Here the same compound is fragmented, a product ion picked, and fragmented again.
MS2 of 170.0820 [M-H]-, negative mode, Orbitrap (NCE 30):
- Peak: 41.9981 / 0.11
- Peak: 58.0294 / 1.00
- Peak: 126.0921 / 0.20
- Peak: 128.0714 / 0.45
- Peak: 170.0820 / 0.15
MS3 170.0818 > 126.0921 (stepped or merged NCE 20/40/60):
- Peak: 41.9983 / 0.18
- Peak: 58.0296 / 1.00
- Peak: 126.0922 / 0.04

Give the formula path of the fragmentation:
C8H12NO3- -(CO2)-> C7H12NO-
FORMULA	C8H13NO3
SMILES	C(=O)(O)C1(C)CCN(C(C)=O)C1
